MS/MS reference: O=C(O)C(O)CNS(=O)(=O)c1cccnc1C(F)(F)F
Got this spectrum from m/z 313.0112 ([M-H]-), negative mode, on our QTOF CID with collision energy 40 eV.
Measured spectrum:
mz,intensity,formula
161.0333,999,
224.9951,781,C6H4F3N2O2S-
77.9662,592,NO2S-
146.0227,178,C6H3F3N-
121.0210,118,
162.0174,56,
141.0263,36,
CCS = 154.1
